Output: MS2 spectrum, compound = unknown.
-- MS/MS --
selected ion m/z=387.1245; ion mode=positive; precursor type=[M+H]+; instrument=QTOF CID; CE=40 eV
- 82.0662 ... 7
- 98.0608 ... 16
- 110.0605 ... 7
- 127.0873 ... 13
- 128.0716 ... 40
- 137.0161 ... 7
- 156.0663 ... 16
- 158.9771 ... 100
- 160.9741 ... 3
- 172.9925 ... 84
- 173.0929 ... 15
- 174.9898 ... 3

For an [M+H]+ ion, the uncharged species has mass 387.1245 - 1.0073 = 386.1172 Da.
We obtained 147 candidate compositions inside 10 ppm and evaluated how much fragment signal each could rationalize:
C14H25ClFN2O5P -0.4 ppm, 96%
C12H21F2N4O6P +1.4 ppm, 98%
C18H24Cl2N2O3 +2.1 ppm, 98%
Rather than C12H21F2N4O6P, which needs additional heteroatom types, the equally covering C18H24Cl2N2O3 is selected (+2.1 ppm, RDBE 7).
Fragments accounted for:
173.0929 C7H13N2O3+, loss of C11H12Cl2
156.0663 C7H10NO3+, loss of C11H15Cl2N
128.0716 C6H10NO2+, loss of C12H15Cl2NO
127.0873 C6H11N2O+, loss of C12H14Cl2O2
110.0605 C6H8NO+, loss of C12H17Cl2NO2
98.0608 C5H8NO+, loss of C13H17Cl2NO2
82.0662 C5H8N+, loss of C13H17Cl2NO3
Matched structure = 5-{[3-(3,4-dichlorophenyl)pentan-3-yl]carbamoyl}piperidine-2-carboxylic acid, C18H24Cl2N2O3, CCC(CC)(NC(=O)C1CCC(C(=O)O)NC1)c1ccc(Cl)c(Cl)c1
